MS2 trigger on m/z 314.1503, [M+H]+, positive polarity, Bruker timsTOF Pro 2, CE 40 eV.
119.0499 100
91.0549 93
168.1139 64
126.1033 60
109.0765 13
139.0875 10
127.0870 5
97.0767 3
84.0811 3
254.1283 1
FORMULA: C17H19N3O3
PRECURSOR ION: C17H20N3O3+
SMILES: Cc1nc(C2CCCN(C(=O)C3COc4ccccc43)C2)no1
